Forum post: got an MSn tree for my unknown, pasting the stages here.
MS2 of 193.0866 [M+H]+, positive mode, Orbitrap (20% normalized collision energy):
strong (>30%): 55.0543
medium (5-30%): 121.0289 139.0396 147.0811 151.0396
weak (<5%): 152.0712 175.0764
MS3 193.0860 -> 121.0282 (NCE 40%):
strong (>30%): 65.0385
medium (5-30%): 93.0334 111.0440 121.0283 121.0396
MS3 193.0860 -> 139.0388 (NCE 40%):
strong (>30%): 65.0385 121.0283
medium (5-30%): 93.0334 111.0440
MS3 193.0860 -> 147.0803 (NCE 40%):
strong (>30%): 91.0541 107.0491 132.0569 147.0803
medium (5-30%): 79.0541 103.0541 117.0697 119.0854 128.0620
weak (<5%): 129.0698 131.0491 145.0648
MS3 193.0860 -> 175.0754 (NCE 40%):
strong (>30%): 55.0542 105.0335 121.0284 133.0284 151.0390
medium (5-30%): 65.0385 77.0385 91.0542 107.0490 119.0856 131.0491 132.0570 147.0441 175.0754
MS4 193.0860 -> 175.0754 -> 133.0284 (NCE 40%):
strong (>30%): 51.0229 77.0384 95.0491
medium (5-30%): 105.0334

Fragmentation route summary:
C11H13O3+ -(C4H8O)-> C7H5O2+
C11H13O3+ -(C4H6)-> C7H7O3+
C11H13O3+ -(CH2O2)-> C10H11O+
C11H13O3+ -(H2O)-> C11H11O2+ -(C3H6)-> C8H5O2+
Question: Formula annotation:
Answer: C11H12O3
Question: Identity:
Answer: 2-cyclobutoxybenzoic acid
Question: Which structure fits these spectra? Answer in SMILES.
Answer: C1CC(Oc2ccccc2C(=O)O)C1
